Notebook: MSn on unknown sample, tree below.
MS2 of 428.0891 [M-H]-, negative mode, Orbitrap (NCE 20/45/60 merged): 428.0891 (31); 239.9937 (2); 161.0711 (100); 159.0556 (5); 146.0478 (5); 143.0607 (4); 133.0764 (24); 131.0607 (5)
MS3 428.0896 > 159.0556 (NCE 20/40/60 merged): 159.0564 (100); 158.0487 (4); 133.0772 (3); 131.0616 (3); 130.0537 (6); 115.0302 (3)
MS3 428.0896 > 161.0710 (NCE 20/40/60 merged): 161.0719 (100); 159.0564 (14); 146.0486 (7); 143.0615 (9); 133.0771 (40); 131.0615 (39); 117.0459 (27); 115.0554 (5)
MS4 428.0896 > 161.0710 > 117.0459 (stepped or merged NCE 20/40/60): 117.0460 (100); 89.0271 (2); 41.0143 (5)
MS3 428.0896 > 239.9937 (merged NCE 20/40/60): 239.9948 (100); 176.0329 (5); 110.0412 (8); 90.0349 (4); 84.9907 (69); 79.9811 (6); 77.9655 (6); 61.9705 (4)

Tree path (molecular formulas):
C18H17F3N3O4S- -(C9H10F3NO3S)-> C9H7N2O-
C18H17F3N3O4S- -(C9H8F3NO3S)-> C9H9N2O- -(C2H4O)-> C7H5N2-
Formula	C18H18F3N3O4S
Smiles	Cc1nn(CCNS(=O)(=O)c2ccc(OC(F)(F)F)cc2)c(C)c1-c1ccco1
